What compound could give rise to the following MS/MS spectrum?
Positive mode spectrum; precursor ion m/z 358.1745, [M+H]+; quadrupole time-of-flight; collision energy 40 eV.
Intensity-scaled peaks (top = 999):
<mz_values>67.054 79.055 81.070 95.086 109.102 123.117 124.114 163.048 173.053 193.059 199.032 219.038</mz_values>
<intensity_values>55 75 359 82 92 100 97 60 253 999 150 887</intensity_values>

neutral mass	357.1664
fragments	219.038 C8H6F3N2O2+, 199.032 C8H5F2N2O2+, 193.059 C7H8F3N2O+, 124.114 C8H14N+, 123.117 C9H15+, 109.102 C8H13+, 95.086 C7H11+, 81.070 C6H9+
formula	C17H22F3N3O2
groups	urea; pyridine; trifluoromethyl
smiles	C1CCC12CN(C(=O)Nc1cccn(CC(F)(F)F)c1=O)C2C(C)C
